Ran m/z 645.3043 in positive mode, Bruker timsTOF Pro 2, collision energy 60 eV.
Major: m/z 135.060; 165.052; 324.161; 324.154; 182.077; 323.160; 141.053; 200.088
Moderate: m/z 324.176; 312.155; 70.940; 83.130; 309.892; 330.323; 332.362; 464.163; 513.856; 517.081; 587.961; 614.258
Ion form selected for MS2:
[2M+H]+
Neutral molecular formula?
C17H20F2N2O2
Peak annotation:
200.088 C10H12F2NO+; 182.077 C10H10F2N+; 135.060 C9H8F+
What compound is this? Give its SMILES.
C1(NC(=O)N2CC(O)CC2c2ccc(F)c(F)c2)CC=CCC1
